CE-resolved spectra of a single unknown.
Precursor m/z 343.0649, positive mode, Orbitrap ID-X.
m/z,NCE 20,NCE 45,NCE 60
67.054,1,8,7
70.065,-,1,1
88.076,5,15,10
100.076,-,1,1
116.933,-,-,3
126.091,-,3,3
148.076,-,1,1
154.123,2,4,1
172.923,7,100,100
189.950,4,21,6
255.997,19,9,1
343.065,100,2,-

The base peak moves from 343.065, C14H20BrN2O3+, at the lowest energy to 172.923, C5H2BrO2+, at the highest.
{"adduct": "[M+H]+", "fragments": "255.997 C10H11BrNO2+, 189.950 C5H5BrNO2+, 172.923 C5H2BrO2+, 88.076 C4H10NO+", "formula": "C14H19BrN2O3", "smiles": "O=C(NCC1(N2CCOCC2)CCC1)c1ccc(Br)o1"}
